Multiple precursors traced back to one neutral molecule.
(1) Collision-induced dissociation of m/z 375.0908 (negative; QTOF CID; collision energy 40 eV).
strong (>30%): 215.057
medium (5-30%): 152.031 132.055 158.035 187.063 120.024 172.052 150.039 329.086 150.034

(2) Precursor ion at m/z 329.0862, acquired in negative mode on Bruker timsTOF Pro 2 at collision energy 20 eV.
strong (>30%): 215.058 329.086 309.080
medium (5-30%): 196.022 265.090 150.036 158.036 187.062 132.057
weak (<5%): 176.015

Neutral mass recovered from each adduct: 330.0926 from 375.0908 as [M+HCOO]-, 330.0935 from 329.0862 as [M-H]-.
Formula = C16H12F2N4O2
Fragments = from the [M-H]- precursor, 309.080 C16H10FN4O2-; 265.090 C15H10FN4-; 215.058 C10H7N4O2-; 196.022 C9H4F2NO2-; 150.036 C8H5FNO-
Smiles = O=C(CNC(=O)c1ccc(F)cc1F)Nc1ccc2c[nH]nc2c1
Name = 2-[(2,4-difluorophenyl)formamido]-N-(2H-indazol-6-yl)acetamide
